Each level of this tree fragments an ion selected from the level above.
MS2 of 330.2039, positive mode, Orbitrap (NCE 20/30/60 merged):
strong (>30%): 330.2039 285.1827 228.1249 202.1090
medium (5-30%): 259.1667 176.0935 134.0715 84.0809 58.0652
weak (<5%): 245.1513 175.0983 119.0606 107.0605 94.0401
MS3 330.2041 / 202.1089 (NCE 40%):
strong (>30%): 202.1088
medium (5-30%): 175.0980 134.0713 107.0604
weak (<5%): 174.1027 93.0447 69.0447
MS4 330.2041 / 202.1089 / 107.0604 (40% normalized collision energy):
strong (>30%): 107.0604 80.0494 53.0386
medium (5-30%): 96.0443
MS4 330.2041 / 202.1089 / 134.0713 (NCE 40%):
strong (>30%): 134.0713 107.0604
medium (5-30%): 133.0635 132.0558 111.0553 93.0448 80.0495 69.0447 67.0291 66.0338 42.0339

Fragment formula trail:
C16H24N7O+, minus C6H12N2O gives C10H12N5+, minus C4H5N3 gives C6H7N2+
C16H24N7O+, minus C6H12N2O gives C10H12N5+, minus C3H4N2 gives C7H8N3+
{"adduct": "[M+H]+", "formula": "C16H23N7O", "smiles": "C1CN(C(C)(C)C(N)=O)CCN1c1nc(C)cc(-n2cccn2)n1"}
